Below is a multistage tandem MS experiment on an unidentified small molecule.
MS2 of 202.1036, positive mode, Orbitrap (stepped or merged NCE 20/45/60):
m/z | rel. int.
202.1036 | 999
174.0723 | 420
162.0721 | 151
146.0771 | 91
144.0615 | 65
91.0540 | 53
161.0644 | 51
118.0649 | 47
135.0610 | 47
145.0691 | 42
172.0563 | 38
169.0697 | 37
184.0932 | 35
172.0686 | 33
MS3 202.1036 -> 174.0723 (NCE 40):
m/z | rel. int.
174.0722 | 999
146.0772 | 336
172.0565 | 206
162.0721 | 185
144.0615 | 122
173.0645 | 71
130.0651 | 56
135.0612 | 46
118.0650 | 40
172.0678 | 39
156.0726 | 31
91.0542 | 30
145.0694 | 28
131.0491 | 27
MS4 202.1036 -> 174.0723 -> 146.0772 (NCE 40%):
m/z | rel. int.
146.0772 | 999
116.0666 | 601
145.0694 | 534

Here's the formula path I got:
C11H13BNO2+ -(C2H4)-> C9H9BNO2+ -(CO)-> C8H9BNO+
1. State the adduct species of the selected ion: [M+H-2H2O]+
2. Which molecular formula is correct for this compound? C11H16BNO4
3. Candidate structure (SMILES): NCC1OB(O)c2c(OCCCO)cccc21
4. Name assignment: Epetraborole
